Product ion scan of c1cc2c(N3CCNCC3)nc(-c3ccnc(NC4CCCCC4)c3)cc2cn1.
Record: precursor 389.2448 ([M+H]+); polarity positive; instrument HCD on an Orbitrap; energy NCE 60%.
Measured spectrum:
55.054:0.24|70.065:0.16|83.085:0.05|206.071:0.03|221.082:0.07|
223.098:0.03|237.113:0.02|238.109:0.10|247.098:0.04|262.109:0.02|
264.124:1.00|290.140:0.08|307.167:0.16
